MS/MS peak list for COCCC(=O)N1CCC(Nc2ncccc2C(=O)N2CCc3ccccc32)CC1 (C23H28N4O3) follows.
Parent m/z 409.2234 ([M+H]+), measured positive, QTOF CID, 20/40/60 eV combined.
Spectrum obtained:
(82.0655,96) = C5H8N+
(84.0812,170) = C5H10N+
(93.0450,73) = C5H5N2+
(121.0399,333) = C6H5N2O+
(159.0920,49) = C10H11N2+
(169.0764,133) = C11H9N2+
(175.0869,408) = C10H11N2O+
(187.0869,422) = C11H11N2O+
(204.1135,999) = C11H14N3O+
(252.1134,62) = C15H14N3O+
(290.1502,55) = C15H20N3O3+
(409.2241,721) = C23H29N4O3+
